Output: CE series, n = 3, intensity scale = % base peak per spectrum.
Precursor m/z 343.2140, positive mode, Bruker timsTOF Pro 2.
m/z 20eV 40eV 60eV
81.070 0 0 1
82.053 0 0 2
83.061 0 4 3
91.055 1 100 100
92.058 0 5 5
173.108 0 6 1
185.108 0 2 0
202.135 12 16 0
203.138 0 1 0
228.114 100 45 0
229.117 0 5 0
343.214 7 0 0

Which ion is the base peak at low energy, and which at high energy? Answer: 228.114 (C13H14N3O+) and 91.055 (C7H7+), respectively.
ADDUCT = [M+H]+
FORMULA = C19H26N4O2
SMILES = OCC1(NC(=O)NCCc2nccn2Cc2ccccc2)CCCC1
